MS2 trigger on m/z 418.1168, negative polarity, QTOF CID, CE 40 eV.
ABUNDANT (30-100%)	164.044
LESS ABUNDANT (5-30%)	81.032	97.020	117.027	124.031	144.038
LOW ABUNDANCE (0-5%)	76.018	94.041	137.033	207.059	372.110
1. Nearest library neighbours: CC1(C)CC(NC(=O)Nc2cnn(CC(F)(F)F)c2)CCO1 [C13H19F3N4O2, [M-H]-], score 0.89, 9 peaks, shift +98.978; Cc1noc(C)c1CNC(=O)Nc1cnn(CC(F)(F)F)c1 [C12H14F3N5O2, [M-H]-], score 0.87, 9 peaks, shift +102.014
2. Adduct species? [M+HCOO]-
3. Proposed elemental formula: C15H18F3N5OS
4. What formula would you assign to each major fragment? 164.044 C5H5F3N3-; 144.038 C5H4F2N3-; 124.031 C5H3FN3-
5. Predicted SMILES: O=C(NCCN1CCc2sccc2C1)Nc1cnn(CC(F)(F)F)c1
6. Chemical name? 1-(2-{4H,5H,6H,7H-thieno[3,2-c]pyridin-5-yl}ethyl)-3-[1-(2,2,2-trifluoroethyl)-1H-pyrazol-4-yl]urea
